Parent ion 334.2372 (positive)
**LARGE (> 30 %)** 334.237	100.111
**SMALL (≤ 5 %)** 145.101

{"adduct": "[M+H]+", "candidate_formulas": "C18H33F2NS (-0.8 ppm), C15H32ClN5O (+1.2 ppm), C20H31NO3 (-1.4 ppm), C13H28FN7O2 (+3.2 ppm); 7 CHNOPSFCl formulas within 5 ppm", "formula": "C20H31NO3", "fragments": "100.111 C6H14N+", "class": "Benzenoids / Benzene and substituted derivatives", "smiles": "CCN(CC)CCOCCOC(=O)C1(c2ccccc2)CCCC1", "name": "carbetapentane", "instrument": "Orbitrap ID-X", "collision_energy": "20% (normalized)"}
